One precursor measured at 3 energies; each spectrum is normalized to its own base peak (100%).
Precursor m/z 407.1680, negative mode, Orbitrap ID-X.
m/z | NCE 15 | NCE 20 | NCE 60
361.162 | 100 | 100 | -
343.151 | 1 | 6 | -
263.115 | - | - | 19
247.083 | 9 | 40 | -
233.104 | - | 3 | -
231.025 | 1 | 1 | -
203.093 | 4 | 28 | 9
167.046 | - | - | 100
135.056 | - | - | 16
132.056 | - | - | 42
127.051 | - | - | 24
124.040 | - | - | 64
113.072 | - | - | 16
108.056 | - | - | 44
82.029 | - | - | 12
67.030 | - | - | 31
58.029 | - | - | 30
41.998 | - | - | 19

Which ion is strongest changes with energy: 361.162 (C16H21N6O4-) at the low end, 167.046 (C7H7N2O3-) at the high end.
Adduct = [M+HCOO]-
Fragments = 361.162 C16H21N6O4-, 263.115 C12H15N4O3-, 247.083 C11H11N4O3-, 203.093 C10H11N4O-, 167.046 C7H7N2O3-, 135.056 C7H7N2O-, 132.056 C7H6N3-, 127.051 C5H7N2O2-
Formula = C16H22N6O4
Np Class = Amino acids and Peptides; Small peptides; Tripeptides
Name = protirelin
Smiles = NC(=O)C1CCCN1C(=O)C(Cc1cnc[nH]1)NC(=O)C1CCC(=O)N1
